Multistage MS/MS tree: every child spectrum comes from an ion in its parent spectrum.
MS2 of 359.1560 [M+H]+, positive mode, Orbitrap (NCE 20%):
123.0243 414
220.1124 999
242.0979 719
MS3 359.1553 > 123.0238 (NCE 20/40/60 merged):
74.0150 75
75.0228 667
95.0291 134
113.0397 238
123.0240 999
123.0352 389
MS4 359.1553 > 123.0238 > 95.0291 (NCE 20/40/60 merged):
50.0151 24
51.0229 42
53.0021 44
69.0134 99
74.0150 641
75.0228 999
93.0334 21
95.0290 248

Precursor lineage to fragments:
C23H20FN2O+ -(C16H16N2)-> C7H4FO+ -(CO)-> C6H4F+
formula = C23H19FN2O
smiles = O=C(NCC(c1ccccc1)c1c[nH]c2ccccc12)c1ccccc1F
name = 2-fluoro-N-[2-(1H-indol-3-yl)-2-phenylethyl]benzamide
